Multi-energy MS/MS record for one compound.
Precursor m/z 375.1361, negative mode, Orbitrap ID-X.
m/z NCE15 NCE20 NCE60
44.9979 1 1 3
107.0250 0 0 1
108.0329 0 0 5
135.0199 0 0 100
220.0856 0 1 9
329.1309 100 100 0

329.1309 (C18H18FN2O3-) dominates at low energy and 135.0199 (C6H3N2O2-) at high energy.
Precursor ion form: [M+HCOO]-
Peak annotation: 329.1309 C18H18FN2O3-; 135.0199 C6H3N2O2-
What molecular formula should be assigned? C18H19FN2O3
What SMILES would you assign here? O=C(Nc1ccc(=O)n(Cc2cccc(F)c2)c1)C1CCCOC1
